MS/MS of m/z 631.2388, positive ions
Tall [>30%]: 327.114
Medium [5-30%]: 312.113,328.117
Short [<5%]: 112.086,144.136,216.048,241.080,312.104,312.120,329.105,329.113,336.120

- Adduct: [2M+Na]+
- Formula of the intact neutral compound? C16H20N2O2S
- Give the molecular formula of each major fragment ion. 327.114 C16H20N2NaO2S+
- Contained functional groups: urea; furan; thiophene
- Can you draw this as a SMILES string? c1ccc(CN(Cc2ccco2)C(=O)NC2CCCC2)s1
- Give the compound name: 3-cyclopentyl-1-[(furan-2-yl)methyl]-1-[(thiophen-2-yl)methyl]urea
- Instrument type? Bruker timsTOF Pro 2
- Collision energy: 60 eV
- Collision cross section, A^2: 248.4
